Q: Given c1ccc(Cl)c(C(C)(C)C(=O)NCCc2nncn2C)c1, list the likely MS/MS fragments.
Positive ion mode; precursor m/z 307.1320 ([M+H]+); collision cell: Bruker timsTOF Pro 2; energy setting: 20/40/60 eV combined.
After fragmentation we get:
strong (>30%): 125.0158 [C7H6Cl+] 307.1327 [C15H20ClN4O+] 110.0719 [C5H8N3+]
medium (5-30%): 153.0471 [C9H10Cl+] 127.0984 [C5H11N4+] 98.0718 [C4H8N3+] 137.0829 [C6H9N4+] 289.1224 [C15H18ClN4+]
weak (<5%): 89.0393 97.0640 [C6H9O+]
CCS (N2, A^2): 169.0
